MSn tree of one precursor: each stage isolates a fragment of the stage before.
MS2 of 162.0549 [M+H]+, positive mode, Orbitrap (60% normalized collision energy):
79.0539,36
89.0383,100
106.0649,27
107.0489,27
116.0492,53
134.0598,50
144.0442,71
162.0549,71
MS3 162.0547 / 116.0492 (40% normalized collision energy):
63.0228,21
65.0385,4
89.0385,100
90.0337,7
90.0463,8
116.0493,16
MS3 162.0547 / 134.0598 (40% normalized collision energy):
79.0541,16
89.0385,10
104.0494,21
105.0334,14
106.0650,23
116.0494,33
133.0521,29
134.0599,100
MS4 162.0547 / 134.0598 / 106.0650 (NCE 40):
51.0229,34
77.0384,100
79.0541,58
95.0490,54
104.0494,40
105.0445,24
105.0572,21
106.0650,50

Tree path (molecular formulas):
C9H8NO2+, minus CH2O2 gives C8H6N+
C9H8NO2+, minus CO gives C8H8NO+, minus CO gives C7H8N+
Q: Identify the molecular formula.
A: C9H7NO2
Q: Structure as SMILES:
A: Oc1cnc2c(O)cccc2c1
Q: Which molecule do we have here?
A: Jineol
Q: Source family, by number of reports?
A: Scolopendridae
